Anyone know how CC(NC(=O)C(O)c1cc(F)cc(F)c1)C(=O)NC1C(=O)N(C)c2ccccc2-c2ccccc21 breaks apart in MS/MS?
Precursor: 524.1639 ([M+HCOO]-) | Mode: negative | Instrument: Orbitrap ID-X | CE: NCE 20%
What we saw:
BIG PEAKS [over 30%]: 478.1565 [C26H22F2N3O4-]. MID-SIZE PEAKS [5 to 30%]: 240.0472 [C11H8F2NO3-]	271.0891. SMALL PEAKS [up to 5%]: 127.0511 [C5H7N2O2-]	237.1029 [C15H13N2O-].
